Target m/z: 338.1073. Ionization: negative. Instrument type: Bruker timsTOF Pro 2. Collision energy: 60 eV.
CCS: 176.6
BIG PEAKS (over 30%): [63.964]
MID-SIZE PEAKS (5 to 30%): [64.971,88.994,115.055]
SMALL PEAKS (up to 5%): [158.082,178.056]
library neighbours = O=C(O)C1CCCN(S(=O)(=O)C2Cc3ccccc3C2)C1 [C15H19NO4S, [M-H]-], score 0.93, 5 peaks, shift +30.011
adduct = [M-H]-
candidate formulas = C13H23Cl2F4N (+0.6 ppm), C16H21NO5S (+1.6 ppm), C9H18FN7O4S (+6.1 ppm); 65 CHNOPSFCl formulas within 10 ppm
formula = C16H21NO5S
smiles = OC(=O)C1(OC)CCCN(S(=O)(=O)C2Cc3ccccc3C2)C1
